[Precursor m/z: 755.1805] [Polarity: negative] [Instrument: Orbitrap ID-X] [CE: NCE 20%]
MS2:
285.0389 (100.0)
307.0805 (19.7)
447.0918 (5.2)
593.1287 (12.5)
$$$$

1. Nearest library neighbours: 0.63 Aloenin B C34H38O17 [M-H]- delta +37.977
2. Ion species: [M-H]-
3. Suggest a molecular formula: C36H36O18
4. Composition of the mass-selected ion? C36H35O18-
5. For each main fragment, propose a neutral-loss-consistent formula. 593.1287 C30H25O13-, 307.0805 C15H15O7-, 285.0389 C15H9O6-
6. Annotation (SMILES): O=C(C=Cc1ccc(O)cc1)OC1C(Oc2c(-c3ccc(O)cc3)oc3cc(OC4OC(CO)C(O)C(O)C4O)cc(O)c3c2=O)OC(CO)C(O)C1O
